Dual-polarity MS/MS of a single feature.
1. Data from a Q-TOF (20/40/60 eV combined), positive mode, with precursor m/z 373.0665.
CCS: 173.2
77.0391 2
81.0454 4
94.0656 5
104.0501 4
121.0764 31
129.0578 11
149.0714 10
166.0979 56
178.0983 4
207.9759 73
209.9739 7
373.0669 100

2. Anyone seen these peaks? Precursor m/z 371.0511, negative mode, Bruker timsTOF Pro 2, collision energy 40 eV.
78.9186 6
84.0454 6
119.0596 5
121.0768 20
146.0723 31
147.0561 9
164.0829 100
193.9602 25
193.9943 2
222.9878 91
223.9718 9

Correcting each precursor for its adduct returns 372.0592 from 373.0665 as [M+H]+, 372.0584 from 371.0511 as [M-H]-.
Q: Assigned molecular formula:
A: C17H17BrN4O
Q: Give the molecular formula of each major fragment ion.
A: from the [M+H]+ precursor, 207.9759 C9H7BrN+, 166.0979 C8H12N3O+, 149.0714 C8H9N2O+, 129.0578 C9H7N+, 121.0764 C7H9N2+
Q: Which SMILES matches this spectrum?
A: C(NC(=O)C1CCn2cncc2C1)c1cc2cc(Br)ccc2[nH]1
Q: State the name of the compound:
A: N-[(5-bromo-1H-indol-2-yl)methyl]-5H,6H,7H,8H-imidazo[1,5-a]pyridine-7-carboxamide
